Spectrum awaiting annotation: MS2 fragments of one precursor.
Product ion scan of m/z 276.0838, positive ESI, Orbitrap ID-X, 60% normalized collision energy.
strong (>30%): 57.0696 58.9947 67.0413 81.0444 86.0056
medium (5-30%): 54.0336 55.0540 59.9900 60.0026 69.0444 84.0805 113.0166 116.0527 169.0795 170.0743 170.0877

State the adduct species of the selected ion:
[M+H]+
Give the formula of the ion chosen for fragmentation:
C10H18N3O2S2+
Anyone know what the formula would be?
C10H17N3O2S2
Please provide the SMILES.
c1(N2CC(S(C)(=O)=O)C2)nc(C(C)(C)C)ns1
